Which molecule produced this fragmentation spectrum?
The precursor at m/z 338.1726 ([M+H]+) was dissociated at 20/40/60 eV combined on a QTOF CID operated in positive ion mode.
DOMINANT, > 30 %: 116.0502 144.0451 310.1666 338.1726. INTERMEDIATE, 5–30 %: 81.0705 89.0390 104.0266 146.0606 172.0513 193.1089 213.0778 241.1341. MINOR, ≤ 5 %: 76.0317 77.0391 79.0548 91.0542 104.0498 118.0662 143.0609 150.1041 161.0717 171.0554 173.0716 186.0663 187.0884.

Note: [M+H]+ assumed; M = 338.1726 - 1.0073 = 337.1653 Da.
37 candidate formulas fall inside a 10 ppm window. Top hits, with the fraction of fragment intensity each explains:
C17H19N7O +0.6 ppm, 100%
C14H20FN7O2 -2.8 ppm, 98%
C15H24N5O2P -4.3 ppm, 98%
Parsimony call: C17H19N7O (+0.6 ppm, RDBE 12) beats C14H20FN7O2, which covers the fragments equally but needs more heteroatom kinds.
Fragment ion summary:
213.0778 C11H9N4O+, loss of C6H11N3
193.1089 C9H13N4O+, loss of C8H7N3
172.0513 C9H6N3O+, loss of C8H14N4
146.0606 C9H8NO+, loss of C8H12N6
144.0451 C9H6NO+, loss of C8H14N6
116.0502 C8H6N+, loss of C9H14N6O
104.0266 C5H2N3+, loss of C12H18N4O
89.0390 C7H5+, loss of C10H15N7O
81.0705 C6H9+, loss of C11H11N7O
Annotated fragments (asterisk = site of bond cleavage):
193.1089 *C(=O)N1CCCC(Cn2cncn2)C1
172.0513 *C(=O)c1ccccc1-n1ccnn1
Assigned: 1-[2-(1H-1,2,3-triazol-1-yl)benzoyl]-3-[(1H-1,2,4-triazol-1-yl)methyl]piperidine / C17H19N7O / n1(CC2CCCN(C(=O)c3ccccc3-n3ccnn3)C2)cncn1
